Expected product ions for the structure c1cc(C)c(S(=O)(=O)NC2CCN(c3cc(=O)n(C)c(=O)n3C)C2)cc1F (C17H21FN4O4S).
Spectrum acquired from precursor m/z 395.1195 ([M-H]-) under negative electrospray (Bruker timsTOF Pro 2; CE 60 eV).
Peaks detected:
64.970 5
77.966 8
78.974 3
79.981 26
109.046 100
120.013 12
124.057 92
125.041 20
134.041 10
154.062 4
162.072 9
163.039 10
173.008 36
188.019 96
228.050 10
257.077 4
